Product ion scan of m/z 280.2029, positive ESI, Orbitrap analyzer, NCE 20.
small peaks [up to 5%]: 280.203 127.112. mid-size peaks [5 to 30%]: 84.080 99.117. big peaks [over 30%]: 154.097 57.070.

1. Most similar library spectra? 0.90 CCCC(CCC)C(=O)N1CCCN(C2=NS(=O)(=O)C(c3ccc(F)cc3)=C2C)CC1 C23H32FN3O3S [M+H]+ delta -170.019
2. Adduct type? [M+H]+
3. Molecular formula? C15H25N3O2
4. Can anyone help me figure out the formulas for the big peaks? 154.097 C7H12N3O+; 99.117 C7H15+; 84.080 C5H10N+; 57.070 C4H9+
5. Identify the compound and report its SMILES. CCCC(C(=O)N1CCCCC1c1ncon1)C(C)C
